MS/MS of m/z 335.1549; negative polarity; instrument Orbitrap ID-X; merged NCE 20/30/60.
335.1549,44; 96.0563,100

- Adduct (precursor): [M-H]-
- Formula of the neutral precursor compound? C16H24N4O2S
- State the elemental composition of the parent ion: C16H23N4O2S-
- What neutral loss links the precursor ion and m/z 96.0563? C12H17NO2S
- Structure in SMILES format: Cc1cc(C)c(S(=O)(=O)NCC(C)n2nc(C)nc2C)c(C)c1
- Best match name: N-[2-(3,5-dimethyl-1H-1,2,4-triazol-1-yl)propyl]-2,4,6-trimethylbenzenesulfonamide
